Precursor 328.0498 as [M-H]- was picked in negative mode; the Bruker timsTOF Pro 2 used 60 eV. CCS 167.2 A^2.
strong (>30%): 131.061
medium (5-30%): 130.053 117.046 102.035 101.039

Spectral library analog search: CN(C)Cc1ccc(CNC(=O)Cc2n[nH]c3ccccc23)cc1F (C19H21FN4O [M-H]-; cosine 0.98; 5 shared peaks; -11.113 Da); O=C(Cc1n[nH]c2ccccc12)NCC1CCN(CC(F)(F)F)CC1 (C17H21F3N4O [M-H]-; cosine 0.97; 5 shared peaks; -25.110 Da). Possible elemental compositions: C16H12ClN3O3 (+1.1 ppm), C8H10F3N5O6 (-3.8 ppm), C14H11ClF3N3O (+8.5 ppm), C12H8ClN9O (+9.2 ppm), C7H15ClF3N3O6 (-9.3 ppm); 82 CHNOPSFCl formulas within 10 ppm. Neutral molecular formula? C16H12ClN3O3. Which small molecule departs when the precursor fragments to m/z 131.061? C8H4ClNO3. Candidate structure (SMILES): [nH]1nc(CC(=O)Nc2cc(Cl)cc(C(=O)O)c2)c2ccccc12.
